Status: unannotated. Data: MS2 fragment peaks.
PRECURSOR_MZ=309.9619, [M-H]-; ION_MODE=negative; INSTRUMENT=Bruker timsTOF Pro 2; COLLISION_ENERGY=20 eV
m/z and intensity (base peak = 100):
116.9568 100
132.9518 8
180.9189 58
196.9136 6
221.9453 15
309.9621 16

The [M-H]- assignment implies a neutral mass of 309.9619 + 1.0073 = 310.9692 Da.
Taking C9H10ClNO5S2 from the 59 candidates at 10 ppm (+0.9 ppm error, RDBE 5).
MS2 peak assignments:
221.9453 C6H5ClNO2S2-, loss of C3H4O3
180.9189 C4H2ClO2S2-, loss of C5H7NO3
116.9568 C4H2ClS-, loss of C5H7NO5S
Parts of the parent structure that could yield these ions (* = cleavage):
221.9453 *CCN(*)S(=O)(=O)c1sccc1Cl
180.9189 *S(=O)(=O)c1sccc1Cl
116.9568 *c1sccc1Cl
Hence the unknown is O=C(O)C1COCCN1S(=O)(=O)c1sccc1Cl, corresponding to C9H10ClNO5S2.
